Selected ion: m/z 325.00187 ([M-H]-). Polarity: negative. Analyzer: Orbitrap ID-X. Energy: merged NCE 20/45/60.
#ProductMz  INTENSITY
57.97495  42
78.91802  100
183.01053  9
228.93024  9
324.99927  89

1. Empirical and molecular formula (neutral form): C13H15BrN2OS
2. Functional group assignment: amide; benzene ring; pyrrolidine; aryl bromide
3. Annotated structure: c1(Br)cc(C(=O)NC(=S)N2CCCC2)ccc1C
